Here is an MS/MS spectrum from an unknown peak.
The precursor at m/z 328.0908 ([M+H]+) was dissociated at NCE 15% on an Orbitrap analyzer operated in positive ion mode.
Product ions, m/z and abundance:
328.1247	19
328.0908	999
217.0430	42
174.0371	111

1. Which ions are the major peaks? 217.0430 C11H9N2OS+; 174.0371 C10H8NS+
2. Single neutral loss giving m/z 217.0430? C6H6FN
3. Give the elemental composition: C17H14FN3OS
4. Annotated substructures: urea, benzene ring, pyridine, thiophene, aryl fluoride
5. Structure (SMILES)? O=C(NCc1cccnc1-c1cccs1)Nc1ccccc1F
